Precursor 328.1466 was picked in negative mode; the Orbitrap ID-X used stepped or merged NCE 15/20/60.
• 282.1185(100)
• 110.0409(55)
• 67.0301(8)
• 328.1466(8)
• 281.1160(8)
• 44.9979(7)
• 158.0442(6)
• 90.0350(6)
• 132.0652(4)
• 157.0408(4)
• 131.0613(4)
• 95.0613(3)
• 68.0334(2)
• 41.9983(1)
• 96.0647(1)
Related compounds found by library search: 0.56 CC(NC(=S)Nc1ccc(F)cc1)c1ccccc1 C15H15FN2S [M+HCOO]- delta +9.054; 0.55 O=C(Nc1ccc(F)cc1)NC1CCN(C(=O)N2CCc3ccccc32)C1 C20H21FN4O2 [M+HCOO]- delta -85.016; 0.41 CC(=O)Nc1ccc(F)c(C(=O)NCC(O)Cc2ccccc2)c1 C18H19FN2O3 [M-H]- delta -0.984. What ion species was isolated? [M-H]-. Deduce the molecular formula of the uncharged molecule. C18H20FN3O2. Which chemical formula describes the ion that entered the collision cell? C18H19FN3O2-. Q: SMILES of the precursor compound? COc1ccccc1N1CCC(NC(=O)Nc2cccc(F)c2)C1.
